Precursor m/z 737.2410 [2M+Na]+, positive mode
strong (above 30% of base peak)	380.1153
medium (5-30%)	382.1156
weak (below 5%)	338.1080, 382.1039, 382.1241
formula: C17H19N5O2S
instrument: Bruker timsTOF Pro 2
collision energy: stepped 20/40/60 eV
ccs: 286.0
